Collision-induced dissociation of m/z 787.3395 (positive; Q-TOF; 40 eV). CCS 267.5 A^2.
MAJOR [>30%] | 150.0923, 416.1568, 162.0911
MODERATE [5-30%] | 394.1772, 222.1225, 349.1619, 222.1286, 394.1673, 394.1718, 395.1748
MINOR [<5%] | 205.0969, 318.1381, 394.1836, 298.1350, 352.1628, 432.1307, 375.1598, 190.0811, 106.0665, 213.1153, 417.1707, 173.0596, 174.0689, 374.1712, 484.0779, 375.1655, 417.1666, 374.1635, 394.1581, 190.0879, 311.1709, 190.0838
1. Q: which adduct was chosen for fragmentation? [2M+H]+
2. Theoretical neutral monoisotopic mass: 393.1664
3. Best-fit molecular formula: C20H22F3N3O2
4. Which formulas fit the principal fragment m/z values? 222.1225 C11H16N3O2+; 205.0969 C11H13N2O2+; 162.0911 C10H12NO+
5. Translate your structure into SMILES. CCNC(=O)c1ccc(CNC(=O)NC(C)c2ccc(C(F)(F)F)cc2)cc1
